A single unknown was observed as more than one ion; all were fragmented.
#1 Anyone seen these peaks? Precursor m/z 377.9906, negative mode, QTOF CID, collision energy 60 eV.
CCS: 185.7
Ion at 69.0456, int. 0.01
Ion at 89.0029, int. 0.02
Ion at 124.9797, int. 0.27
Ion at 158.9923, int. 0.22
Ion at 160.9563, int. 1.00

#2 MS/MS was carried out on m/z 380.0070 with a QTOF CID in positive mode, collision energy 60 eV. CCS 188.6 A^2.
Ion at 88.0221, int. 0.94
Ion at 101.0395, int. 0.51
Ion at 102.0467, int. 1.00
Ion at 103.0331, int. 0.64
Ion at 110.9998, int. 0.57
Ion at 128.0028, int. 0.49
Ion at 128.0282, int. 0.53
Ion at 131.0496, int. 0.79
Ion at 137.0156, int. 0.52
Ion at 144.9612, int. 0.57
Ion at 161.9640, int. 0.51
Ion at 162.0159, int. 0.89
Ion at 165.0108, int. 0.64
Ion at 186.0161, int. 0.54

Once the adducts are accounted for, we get 378.9979 from 377.9906 as [M-H]-, 378.9997 from 380.0070 as [M+H]+.
- Which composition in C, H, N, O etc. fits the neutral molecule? C13H15Cl2N3O2S2
- Product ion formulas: from the [M-H]- precursor, 160.9563 C6H3Cl2O-, 124.9797 C6H2ClO-
- Structure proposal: CCNc1nnc(SCC(O)COc2cc(Cl)ccc2Cl)s1
